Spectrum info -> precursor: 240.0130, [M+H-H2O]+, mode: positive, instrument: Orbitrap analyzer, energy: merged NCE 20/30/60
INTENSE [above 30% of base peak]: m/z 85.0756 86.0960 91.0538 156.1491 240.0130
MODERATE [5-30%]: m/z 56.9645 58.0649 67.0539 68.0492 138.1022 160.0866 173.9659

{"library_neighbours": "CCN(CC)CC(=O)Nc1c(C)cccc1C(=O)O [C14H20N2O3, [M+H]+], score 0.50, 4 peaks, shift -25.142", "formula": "C9H12BrN3O", "smiles": "OC1(CNc2ncncc2Br)CCC1"}
